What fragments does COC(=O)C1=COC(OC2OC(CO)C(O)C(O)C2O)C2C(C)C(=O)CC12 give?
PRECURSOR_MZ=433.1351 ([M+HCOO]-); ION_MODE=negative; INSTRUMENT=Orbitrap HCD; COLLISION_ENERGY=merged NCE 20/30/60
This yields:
W (up to 5%) at m/z 59.0134 155.0346 387.1281 433.1335.
M (5 to 30%) at m/z 68.9978 123.0448.
S (over 30%) at m/z 44.9978 101.0240 225.0760.
